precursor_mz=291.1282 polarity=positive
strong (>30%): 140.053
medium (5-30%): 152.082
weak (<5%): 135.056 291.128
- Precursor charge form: [M+H]+
- Neutral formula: C14H18N4OS
- SMILES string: C1CC1c1cc(C(=O)NC(C)(C)c2nc(C)cs2)n[nH]1
- MS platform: Bruker timsTOF Pro 2
- Which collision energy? 20 eV
